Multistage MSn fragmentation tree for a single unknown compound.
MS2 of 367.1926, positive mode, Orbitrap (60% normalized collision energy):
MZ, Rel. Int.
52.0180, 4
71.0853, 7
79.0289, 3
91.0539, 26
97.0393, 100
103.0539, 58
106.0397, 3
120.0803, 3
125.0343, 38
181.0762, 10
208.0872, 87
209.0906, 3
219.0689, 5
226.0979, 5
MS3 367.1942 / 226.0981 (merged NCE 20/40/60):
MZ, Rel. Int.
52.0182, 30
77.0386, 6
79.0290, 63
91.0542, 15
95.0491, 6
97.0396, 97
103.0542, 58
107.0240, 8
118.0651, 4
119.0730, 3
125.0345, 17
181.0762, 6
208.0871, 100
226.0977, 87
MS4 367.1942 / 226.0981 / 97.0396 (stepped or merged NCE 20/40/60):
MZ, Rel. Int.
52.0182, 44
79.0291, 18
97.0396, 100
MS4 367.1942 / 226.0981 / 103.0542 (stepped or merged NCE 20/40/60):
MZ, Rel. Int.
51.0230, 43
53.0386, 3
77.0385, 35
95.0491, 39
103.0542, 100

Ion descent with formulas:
C19H24BN4O3+, minus C6H12BNO2 gives C13H12N3O+, minus C5H5N3O gives C8H7+
adduct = [M+H-H2O]+
formula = C19H25BN4O4
smiles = CC(C)CC(NC(=O)C(Cc1ccccc1)NC(=O)c1cnccn1)B(O)O
name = Bortezomib
